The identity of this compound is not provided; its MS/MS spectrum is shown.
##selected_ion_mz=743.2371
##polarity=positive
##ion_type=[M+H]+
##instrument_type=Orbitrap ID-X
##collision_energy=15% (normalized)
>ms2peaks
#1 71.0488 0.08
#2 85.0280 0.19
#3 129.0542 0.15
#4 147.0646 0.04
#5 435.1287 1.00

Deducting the [M+H]+ adduct from the precursor gives 743.2371 - 1.0073 = 742.2298 Da.
Formula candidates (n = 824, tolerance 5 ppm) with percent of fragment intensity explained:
C31H32F6N8O7 0.0 ppm, 100%
C36H36Cl2N10O4 0.0 ppm, 100%
C34H44Cl2F4O9 0.0 ppm, 100%
C33H42O19 -3.0 ppm, 100%
Coverage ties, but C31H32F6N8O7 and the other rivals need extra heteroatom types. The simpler C33H42O19 is right (-3.0 ppm; RDBE 13).
Consistent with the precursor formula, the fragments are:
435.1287 C21H23O10+, loss of C12H20O9
147.0646 C6H11O4+, loss of C27H32O15
129.0542 C6H9O3+, loss of C27H34O16
85.0280 C4H5O2+, loss of C29H38O17
71.0488 C4H7O+, loss of C29H36O18
Rough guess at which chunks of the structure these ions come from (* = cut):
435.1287 *Oc1c(-c2ccc(OCCO)c(OCCO)c2)oc2cc(OCCO)cc(O)c2c1=O
147.0646 *C1OC(C)C(O)C(O)C1O
85.0280 *C(C)C(O)C(*)O
The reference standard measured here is Troxerutin, C33H42O19, OC1C(Oc2c(-c3ccc(OCCO)c(OCCO)c3)oc3cc(OCCO)cc(O)c3c2=O)OC(COC2OC(C)C(O)C(O)C2O)C(O)C1O.
